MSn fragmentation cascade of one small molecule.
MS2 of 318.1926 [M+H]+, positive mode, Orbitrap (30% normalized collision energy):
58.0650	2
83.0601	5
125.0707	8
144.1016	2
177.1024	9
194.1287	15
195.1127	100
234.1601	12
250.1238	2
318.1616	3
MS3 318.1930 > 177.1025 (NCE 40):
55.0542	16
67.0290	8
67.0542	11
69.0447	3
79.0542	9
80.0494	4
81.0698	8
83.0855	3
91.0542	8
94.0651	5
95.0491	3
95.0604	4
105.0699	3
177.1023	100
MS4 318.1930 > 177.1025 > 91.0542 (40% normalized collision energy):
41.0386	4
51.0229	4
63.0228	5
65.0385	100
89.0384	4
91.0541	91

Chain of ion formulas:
C16H24N5O2+ -(C6H11N3O)-> C10H13N2O+
Question: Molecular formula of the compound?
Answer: C16H23N5O2
Question: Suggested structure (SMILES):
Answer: Cc1nc(C(C)(C)NC(=O)c2cc(C3CCCCC3)[nH]n2)no1
